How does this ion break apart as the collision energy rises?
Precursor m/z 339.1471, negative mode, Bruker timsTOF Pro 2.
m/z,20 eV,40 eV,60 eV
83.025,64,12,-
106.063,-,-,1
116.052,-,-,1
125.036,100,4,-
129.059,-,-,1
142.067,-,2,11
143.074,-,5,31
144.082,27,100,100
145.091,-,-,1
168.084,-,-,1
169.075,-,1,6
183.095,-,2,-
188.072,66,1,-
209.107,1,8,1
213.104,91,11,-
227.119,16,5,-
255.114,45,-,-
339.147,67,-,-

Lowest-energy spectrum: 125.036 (C5H5N2O2-) on top. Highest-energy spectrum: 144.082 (C10H10N-) on top.
What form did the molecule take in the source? [M-H]-. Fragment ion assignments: 255.114 C15H15N2O2-, 227.119 C14H15N2O-, 213.104 C13H13N2O-, 144.082 C10H10N-, 143.074 C10H9N-, 142.067 C10H8N-, 125.036 C5H5N2O2-, 83.025 C3H3N2O-. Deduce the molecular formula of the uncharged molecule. C18H20N4O3. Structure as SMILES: Cc1nnc(C2CN(C(=O)c3cc4c(C)c(C)ccc4[nH]3)CCO2)o1.
